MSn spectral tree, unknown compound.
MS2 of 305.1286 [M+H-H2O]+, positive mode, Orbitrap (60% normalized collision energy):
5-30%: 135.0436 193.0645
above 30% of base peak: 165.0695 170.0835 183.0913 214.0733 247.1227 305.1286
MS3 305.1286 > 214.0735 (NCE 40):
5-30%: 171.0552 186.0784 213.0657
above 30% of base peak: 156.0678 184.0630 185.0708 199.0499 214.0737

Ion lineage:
C19H17N2O2+ -(C7H7)-> C12H10N2O2+
Formula	C19H18N2O3
Smiles	Cn1ccnc1CC(O)(c1ccccc1)c1ccc2c(c1)OCO2
